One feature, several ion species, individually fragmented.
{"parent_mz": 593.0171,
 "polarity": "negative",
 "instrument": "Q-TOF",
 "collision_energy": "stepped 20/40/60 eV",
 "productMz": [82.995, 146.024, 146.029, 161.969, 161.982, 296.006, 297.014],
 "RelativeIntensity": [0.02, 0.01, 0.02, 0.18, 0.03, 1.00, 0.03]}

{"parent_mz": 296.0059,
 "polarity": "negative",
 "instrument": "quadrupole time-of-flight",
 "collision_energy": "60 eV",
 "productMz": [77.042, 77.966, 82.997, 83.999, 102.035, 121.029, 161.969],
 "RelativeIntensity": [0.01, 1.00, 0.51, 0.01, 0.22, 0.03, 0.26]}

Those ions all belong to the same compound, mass 297.0122 from 593.0171 as [2M-H]-; 297.0132 from 296.0059 as [M-H]-.
Neutral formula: C12H11NO4S2
Fragmentation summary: from the [M-H]- precursor, 161.969 C4H4NO2S2-, 121.029 C7H5O2-, 102.035 C7H4N-, 82.997 C4H3S-, 77.966 NO2S-
Candidate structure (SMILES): O=C(O)c1ccc(CNS(=O)(=O)c2cccs2)cc1
Library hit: 4-[(thiophene-2-sulfonamido)methyl]benzoic acid
